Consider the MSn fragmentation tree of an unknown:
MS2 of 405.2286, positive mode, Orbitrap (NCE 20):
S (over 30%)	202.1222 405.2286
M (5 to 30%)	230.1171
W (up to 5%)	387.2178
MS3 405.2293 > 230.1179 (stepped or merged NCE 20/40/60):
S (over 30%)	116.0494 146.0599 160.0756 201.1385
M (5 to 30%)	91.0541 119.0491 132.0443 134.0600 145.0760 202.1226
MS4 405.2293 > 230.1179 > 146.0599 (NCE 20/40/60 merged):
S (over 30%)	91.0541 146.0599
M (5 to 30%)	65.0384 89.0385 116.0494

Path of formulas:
C24H29N4O2+ -(C10H13N3)-> C14H16NO2+ -(C5H8O)-> C9H8NO+
Question: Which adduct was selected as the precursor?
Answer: [M+H]+
Question: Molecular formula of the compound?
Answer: C24H28N4O2
Question: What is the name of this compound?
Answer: N-[3-(1H-benzimidazol-2-yl)propyl]-4-methyl-2-(1-oxo-1,3-dihydro-2H-isoindol-2-yl)pentanamide
Question: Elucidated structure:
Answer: CC(C)CC(C(=O)NCCCc1nc2ccccc2[nH]1)N1Cc2ccccc2C1=O
